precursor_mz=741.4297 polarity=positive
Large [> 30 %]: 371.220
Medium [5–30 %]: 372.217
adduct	[2M+H]+
formula	C19H26N6O2
instrument	Bruker timsTOF Pro 2
collision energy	20 eV
ccs	280.7
